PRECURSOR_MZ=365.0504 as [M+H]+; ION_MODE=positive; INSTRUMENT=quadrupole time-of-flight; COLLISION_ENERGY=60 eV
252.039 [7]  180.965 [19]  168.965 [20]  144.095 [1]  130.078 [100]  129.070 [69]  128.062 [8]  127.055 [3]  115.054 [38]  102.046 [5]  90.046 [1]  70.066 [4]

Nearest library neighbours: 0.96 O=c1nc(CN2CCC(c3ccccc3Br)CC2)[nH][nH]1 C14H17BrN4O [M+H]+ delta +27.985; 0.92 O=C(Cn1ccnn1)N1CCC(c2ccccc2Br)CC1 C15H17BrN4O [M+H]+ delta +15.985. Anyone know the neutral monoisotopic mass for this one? 364.0423. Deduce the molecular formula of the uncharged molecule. C16H17BrN2O3. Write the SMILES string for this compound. O=C(O)c1coc(CN2CCC(c3ccccc3Br)CC2)n1.
